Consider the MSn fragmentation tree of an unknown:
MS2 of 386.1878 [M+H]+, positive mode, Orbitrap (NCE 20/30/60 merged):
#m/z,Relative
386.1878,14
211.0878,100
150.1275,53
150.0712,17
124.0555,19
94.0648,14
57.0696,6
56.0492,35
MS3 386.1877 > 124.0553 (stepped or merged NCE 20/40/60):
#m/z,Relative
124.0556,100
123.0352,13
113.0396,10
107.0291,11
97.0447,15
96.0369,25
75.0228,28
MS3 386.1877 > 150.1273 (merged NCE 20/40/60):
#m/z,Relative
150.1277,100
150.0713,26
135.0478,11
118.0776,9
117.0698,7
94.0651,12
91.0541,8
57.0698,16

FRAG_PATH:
C21H25FN3O3+ -(C14H18N2O3)-> C7H7FN+
C21H25FN3O3+ -(C11H9FN2O3)-> C10H16N+
Give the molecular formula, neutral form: C21H24FN3O3
Structure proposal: CC(C)(C)c1ccc(NC(=O)NCC2CN(c3ccc(F)cc3)C(=O)O2)cc1
